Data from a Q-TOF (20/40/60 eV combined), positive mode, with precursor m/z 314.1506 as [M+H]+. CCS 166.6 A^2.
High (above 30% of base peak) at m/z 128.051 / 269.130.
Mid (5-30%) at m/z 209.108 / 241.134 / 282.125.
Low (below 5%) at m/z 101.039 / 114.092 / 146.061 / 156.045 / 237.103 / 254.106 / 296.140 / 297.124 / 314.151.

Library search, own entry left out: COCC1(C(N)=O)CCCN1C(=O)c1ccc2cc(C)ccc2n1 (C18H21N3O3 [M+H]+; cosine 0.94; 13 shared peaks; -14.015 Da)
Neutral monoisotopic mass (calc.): 313.1426
Candidate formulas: C12H22F3N3OS (-0.8 ppm), C17H19N3O3 (+2.2 ppm), C10H16FN9O2 (+7.1 ppm), C12H25F2N3S2 (-7.9 ppm); 35 CHNOPSFCl formulas within 10 ppm
Identify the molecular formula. C17H19N3O3
Compound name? 2-(methoxymethyl)-1-(quinoline-2-carbonyl)pyrrolidine-2-carboxamide
Connectivity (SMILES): COCC1(C(N)=O)CCCN1C(=O)c1ccc2ccccc2n1
